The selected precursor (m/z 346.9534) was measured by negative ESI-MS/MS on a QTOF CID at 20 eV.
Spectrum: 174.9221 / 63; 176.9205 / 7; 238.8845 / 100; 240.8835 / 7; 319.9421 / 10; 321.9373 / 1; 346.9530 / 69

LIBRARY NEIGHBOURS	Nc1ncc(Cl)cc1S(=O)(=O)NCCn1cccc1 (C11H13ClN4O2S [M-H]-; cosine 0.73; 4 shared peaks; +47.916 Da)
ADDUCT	[M-H]-
FORMULA	C11H13BrN2O2S2
FRAGMENTS	319.9421 C10H11BrNO2S2-; 238.8845 C5H4BrO2S2-; 174.9221 C5H4BrS-
SMILES	C(#N)C1(NS(=O)(=O)c2cc(C)c(Br)s2)CC1(C)C
